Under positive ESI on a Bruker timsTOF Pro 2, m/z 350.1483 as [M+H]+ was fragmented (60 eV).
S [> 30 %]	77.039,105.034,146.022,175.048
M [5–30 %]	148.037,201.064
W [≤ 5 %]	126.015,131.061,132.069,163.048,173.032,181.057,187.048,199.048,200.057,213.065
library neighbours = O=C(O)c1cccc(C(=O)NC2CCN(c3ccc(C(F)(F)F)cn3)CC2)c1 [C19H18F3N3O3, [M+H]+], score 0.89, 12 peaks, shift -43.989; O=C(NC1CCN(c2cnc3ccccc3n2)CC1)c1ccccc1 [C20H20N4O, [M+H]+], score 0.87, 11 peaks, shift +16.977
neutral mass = 349.1402
formula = C18H18F3N3O
fragments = 201.064 C9H8F3N2+, 187.048 C8H6F3N2+, 175.048 C7H6F3N2+, 148.037 C6H5F3N+, 146.022 C6H3F3N+, 126.015 C6H2F2N+, 105.034 C7H5O+, 77.039 C6H5+
groups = amide, benzene ring, pyridine, piperidine, trifluoromethyl
smiles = O=C(NC1CCN(c2ccc(C(F)(F)F)cn2)CC1)c1ccccc1
name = N-{1-[5-(trifluoromethyl)pyridin-2-yl]piperidin-4-yl}benzamide
